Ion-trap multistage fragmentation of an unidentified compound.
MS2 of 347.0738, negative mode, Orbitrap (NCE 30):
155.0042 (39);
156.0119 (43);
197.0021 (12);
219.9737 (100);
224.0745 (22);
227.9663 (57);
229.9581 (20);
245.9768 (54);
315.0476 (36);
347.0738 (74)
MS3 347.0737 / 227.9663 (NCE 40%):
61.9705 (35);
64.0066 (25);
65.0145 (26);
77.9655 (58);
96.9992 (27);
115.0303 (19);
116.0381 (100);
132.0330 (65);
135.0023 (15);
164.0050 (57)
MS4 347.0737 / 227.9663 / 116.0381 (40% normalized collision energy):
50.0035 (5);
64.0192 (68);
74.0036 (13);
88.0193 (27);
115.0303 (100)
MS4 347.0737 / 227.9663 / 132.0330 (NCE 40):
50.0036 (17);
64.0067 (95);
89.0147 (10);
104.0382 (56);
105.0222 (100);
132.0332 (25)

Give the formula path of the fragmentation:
C13H19N2O5S2-, minus C6H15O2 gives C7H4N2O3S2-
- which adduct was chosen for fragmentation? [M-H]-
- Give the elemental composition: C13H20N2O5S2
- Proposed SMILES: COC1CC(NS(=O)(=O)c2cccc(S(N)(=O)=O)c2)C1(C)C
